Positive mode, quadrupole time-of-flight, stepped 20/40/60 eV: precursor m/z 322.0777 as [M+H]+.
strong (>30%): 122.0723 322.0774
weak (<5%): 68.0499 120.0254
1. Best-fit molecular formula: C13H12FN5O2S
2. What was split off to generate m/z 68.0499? C9H7FN4O2S
3. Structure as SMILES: N#Cc1cc(F)ccc1S(=O)(=O)NC1CCCn2ncnc21
